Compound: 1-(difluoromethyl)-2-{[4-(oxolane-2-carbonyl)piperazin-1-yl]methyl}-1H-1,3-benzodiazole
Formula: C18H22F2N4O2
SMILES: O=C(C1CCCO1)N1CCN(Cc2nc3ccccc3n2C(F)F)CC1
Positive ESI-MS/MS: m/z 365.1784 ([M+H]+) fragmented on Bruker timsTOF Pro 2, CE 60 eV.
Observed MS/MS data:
intense: 71.0496; 99.0923; 197.1293
moderate: 98.0603; 98.0842; 142.0864; 154.0869; 169.1338
Ion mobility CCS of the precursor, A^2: 182.3
